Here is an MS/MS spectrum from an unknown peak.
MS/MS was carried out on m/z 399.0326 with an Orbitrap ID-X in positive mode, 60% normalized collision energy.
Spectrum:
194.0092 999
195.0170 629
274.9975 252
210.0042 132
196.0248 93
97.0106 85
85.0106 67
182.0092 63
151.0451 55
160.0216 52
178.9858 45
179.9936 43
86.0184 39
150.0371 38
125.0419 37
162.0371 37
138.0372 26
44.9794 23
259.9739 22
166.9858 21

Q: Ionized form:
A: [M+H]+
Q: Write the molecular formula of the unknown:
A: C16H18N2O2S4
Q: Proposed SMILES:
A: CCc1csc(-c2ccc(S(=O)(=O)NC(CC)c3cccs3)s2)n1
Q: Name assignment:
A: 5-(4-ETHYL-1,3-THIAZOL-2-YL)-N-[1-(THIOPHEN-2-YL)PROPYL]THIOPHENE-2-SULFONAMIDE
